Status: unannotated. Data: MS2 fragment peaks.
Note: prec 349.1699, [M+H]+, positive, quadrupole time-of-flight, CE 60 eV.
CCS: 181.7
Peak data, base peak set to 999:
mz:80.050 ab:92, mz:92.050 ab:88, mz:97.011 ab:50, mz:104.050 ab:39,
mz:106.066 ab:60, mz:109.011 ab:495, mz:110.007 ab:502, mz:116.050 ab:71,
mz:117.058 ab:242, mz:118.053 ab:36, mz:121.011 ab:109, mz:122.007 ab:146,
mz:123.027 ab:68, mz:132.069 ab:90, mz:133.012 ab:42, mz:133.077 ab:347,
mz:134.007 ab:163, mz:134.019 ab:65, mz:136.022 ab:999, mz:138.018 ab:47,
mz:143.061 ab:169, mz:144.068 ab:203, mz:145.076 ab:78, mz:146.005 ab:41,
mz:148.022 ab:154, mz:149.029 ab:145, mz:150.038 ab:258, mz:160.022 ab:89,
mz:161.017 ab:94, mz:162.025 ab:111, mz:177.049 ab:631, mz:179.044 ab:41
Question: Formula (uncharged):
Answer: C17H24N4O2S
Question: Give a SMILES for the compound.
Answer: CCOC(=O)NC1CCCN(Cc2cn(C)nc2-c2cccs2)C1
